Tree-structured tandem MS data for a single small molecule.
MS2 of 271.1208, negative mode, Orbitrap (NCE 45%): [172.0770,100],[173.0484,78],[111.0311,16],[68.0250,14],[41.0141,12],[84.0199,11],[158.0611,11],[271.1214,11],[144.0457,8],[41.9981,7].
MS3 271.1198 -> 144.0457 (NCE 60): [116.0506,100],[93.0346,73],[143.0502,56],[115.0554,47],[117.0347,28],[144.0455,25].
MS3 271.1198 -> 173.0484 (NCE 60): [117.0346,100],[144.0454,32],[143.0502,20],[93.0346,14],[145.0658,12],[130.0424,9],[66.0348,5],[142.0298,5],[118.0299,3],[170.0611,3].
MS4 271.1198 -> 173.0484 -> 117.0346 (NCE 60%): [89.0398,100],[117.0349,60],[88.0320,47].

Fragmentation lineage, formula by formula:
C14H15N4O2- -(C4H8N3)-> C10H7NO2- -(C2H2NO)-> C8H5O-
Adduct	[M-H]-
Formula	C14H16N4O2
Smiles	O(C)c1ccc(C2CCN(C(=O)c3cn[nH]n3)C2)cc1
